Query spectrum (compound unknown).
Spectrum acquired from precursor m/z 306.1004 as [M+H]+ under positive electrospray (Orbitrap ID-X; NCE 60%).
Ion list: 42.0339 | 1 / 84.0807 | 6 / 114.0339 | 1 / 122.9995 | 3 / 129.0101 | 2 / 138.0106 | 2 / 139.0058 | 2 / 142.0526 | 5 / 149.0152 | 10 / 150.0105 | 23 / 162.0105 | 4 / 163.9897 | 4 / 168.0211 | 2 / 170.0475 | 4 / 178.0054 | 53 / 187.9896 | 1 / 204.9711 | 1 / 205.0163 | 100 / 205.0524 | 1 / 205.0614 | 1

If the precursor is [M+H]+, then M = 306.1004 - 1.0073 = 305.0931 Da.
How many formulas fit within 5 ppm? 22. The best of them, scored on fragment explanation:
C15H16ClN3O2 +0.1 ppm, 100%
C14H16N3O3P +0.6 ppm, 100%
C10H13F2N5O4 -1.4 ppm, 78%
Spectrum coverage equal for C15H16ClN3O2 and C14H16N3O3P. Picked C15H16ClN3O2, +0.1 ppm, RDBE 9.
Observed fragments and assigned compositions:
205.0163 C10H6ClN2O+, loss of C5H11NO
162.0105 C9H5ClN+, loss of C6H12N2O2
142.0526 C9H6N2+, loss of C6H11ClNO2
84.0807 C5H10N+, loss of C10H7ClN2O2
Rough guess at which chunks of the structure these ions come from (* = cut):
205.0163 *C(=O)c1cn[nH]c1-c1ccccc1Cl
142.0526 *c1ccccc1-c1[nH]ncc1*
84.0807 *N1CC(*)(CC)C1
What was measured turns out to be CCC1(O)CN(C(=O)c2cn[nH]c2-c2ccccc2Cl)C1, i.e. C15H16ClN3O2.
